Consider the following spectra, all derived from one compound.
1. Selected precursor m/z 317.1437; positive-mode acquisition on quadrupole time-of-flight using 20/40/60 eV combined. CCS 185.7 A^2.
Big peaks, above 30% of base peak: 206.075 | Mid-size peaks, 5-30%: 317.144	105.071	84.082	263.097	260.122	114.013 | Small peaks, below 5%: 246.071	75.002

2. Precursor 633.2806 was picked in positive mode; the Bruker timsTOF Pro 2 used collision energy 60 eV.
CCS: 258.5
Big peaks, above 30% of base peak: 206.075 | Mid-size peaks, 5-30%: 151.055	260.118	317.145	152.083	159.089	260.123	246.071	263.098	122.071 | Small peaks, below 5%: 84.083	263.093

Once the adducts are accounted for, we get 316.1364 from 317.1437 as [M+H]+, 316.1367 from 633.2806 as [2M+H]+.
formula	C16H20N4OS
fragments	from the [2M+H]+ precursor, 246.071 C12H12N3OS+; 206.075 C10H12N3S+
smiles	s1c(Cc2ccc(C)cc2)nnc1NC(=O)CNCC1CC1
